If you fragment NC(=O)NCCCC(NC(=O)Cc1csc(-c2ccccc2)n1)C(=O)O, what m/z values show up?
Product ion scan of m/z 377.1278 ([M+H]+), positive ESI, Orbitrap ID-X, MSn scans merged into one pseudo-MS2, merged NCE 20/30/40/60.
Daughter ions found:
44.979|13
70.065|20
70.995|27
174.037|100
201.048|21
202.032|22
220.043|14
360.101|58
